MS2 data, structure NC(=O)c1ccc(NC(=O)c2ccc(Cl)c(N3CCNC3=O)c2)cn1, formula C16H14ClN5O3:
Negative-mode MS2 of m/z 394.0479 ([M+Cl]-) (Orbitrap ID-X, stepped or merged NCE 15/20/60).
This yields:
m/z       Rel. Int. Annotation
-----------------------------
358.071   100       C16H13ClN5O3-
315.066   3         C15H12ClN4O2-
272.059   6         C14H11ClN3O-
159.056   6         C9H7N2O-
152.027   3         C8H7ClN-
119.025   9         C6H3N2O-
93.045    2         C5H5N2-
61.988    29
41.998    11        CNO-
